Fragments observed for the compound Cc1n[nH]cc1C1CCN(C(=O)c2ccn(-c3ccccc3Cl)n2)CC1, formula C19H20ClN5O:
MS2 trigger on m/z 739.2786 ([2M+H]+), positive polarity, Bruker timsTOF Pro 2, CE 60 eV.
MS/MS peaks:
205.0157:100[C10H6ClN2O+] 207.0003:6 370.1429:77[C19H21ClN5O+]
